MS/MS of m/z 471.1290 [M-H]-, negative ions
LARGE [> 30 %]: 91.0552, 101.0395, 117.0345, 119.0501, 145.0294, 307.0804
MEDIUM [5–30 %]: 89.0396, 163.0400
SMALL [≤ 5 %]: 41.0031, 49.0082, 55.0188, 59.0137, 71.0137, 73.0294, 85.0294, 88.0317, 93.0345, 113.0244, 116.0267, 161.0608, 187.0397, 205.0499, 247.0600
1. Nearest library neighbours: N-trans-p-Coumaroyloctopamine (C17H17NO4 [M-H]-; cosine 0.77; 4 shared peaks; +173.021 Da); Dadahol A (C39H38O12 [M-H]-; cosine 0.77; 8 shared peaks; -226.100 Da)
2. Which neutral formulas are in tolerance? C15H29ClF4N4O2S2 (+1.3 ppm), C24H24O10 (-1.4 ppm), C18H28ClF3N4OS2 (+3.7 ppm); 193 CHNOPSFCl formulas within 5 ppm
3. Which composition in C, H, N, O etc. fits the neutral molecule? C24H24O10
4. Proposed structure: O=C(C=Cc1ccc(O)cc1)OCC1OC(OC(=Cc2ccccc2)C(=O)O)C(O)C(O)C1O
5. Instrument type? Orbitrap ID-X, MSn scans merged into one pseudo-MS2
6. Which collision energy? merged NCE 20/30/40/60
